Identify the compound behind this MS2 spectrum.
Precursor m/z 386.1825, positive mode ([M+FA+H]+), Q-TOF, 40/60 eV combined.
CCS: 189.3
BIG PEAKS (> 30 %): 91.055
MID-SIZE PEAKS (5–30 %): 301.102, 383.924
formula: C18H21N5O2
smiles: O=C(Nc1nncn1C1CC1)C1CCC(=O)N(Cc2ccccc2)C1
